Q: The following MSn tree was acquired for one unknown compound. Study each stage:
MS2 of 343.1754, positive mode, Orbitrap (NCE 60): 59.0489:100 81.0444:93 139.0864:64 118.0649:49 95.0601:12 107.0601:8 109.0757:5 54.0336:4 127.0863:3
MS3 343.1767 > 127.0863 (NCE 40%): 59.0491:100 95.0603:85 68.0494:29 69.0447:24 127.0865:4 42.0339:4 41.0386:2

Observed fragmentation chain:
C18H23N4O3+ -(C12H12N2O2)-> C6H11N2O+
Question: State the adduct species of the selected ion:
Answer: [M+H]+
Question: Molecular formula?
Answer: C18H22N4O3
Question: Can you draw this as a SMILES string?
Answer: COCCn1cc(CNC(=O)C2Cc3ccccc3N2C(C)=O)cn1
